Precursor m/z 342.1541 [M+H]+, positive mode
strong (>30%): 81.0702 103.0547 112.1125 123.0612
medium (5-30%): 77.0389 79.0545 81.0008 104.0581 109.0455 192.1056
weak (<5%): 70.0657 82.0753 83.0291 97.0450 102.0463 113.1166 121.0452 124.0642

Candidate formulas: C17H24FNO3S (+2.1 ppm), C11H20N9O2P (-2.7 ppm), C11H25FN5O2PS (+5.2 ppm); 44 CHNOPSFCl formulas within 10 ppm. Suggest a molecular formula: C17H24FNO3S. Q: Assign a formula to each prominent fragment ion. 123.0612 C8H8F+, 112.1125 C7H14N+, 109.0455 C7H6F+, 103.0547 C8H7+, 81.0702 C6H9+. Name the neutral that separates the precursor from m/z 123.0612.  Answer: C9H17NO3S. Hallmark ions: 109.0455 = fluorobenzyl; 77.0389 = phenyl. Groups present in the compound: amide, sulfone, benzene ring, aryl fluoride. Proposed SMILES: CN(C(=O)CCc1cccc(F)c1)C1CCCCC1S(C)(=O)=O. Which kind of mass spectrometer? Bruker timsTOF Pro 2. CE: 60 eV. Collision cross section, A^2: 172.6.
